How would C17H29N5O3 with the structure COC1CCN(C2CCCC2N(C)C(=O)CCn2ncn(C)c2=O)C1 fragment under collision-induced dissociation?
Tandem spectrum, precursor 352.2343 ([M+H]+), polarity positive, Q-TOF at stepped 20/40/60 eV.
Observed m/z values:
Intense (> 30 %):
152.108 [C9H14NO+], 251.151 [C12H19N4O2+], 352.235 [C17H30N5O3+]
Moderate (5–30 %):
86.061 [C4H8NO+], 98.097 [C6H12N+]
Ion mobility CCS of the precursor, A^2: 175.5
